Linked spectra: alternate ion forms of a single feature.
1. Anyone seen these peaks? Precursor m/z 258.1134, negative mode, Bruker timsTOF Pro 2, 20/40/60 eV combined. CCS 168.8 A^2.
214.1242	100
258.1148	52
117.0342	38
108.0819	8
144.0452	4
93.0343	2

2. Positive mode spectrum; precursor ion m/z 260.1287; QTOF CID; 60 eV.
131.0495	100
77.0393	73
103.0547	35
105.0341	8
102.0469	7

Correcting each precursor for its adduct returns 259.1207 from 258.1134 as [M-H]-, 259.1214 from 260.1287 as [M+H]+.
Determine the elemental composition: C15H17NO3. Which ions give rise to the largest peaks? from the [M-H]- precursor, 214.1242 C14H16NO-; 144.0452 C9H6NO-; 117.0342 C8H5O-; 108.0819 C7H10N-. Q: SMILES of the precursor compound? O=C(O)C1CCCN(Cc2cc3ccccc3o2)C1. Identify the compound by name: 1-[(1-benzofuran-2-yl)methyl]piperidine-3-carboxylic acid.
